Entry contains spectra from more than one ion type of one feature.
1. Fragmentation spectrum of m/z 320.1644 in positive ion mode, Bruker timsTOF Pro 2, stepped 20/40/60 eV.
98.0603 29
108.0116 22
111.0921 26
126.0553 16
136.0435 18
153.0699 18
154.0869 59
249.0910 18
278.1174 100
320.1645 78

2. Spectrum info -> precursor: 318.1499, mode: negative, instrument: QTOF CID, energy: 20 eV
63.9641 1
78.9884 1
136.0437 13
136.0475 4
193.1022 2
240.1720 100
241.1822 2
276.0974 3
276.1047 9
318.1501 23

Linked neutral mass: 319.1571 from 320.1644 as [M+H]+, 319.1572 from 318.1499 as [M-H]-
FORMULA	C13H25N3O4S
FRAGMENTS	from the [M+H]+ precursor, 278.1174 C10H20N3O4S+, 154.0869 C8H12NO2+, 111.0921 C6H11N2+, 108.0116 C2H6NO2S+, 98.0603 C5H8NO+
SMILES	CC(C)N(CCCNC(=O)C1CCC(=O)NC1)S(C)(=O)=O
